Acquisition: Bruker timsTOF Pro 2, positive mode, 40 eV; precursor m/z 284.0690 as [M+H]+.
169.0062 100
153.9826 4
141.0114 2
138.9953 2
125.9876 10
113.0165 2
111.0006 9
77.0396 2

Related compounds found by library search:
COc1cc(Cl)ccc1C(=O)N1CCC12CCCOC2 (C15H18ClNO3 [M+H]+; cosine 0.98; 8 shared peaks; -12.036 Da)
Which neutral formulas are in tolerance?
C12H14FN3S2 (+1.4 ppm), C13H14ClNO4 (+2.1 ppm), C9H15F2N3OS2 (-2.6 ppm); 39 CHNOPSFCl formulas within 10 ppm
Which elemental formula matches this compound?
C13H14ClNO4
Diagnostic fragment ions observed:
77.0396 = phenyl
Propose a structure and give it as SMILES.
COc1cc(Cl)ccc1C(=O)NC1CC(C(=O)O)C1
